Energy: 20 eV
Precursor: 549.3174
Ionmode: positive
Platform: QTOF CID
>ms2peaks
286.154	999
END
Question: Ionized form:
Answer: [2M+Na]+
Question: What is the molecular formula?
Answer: C14H21N3O2
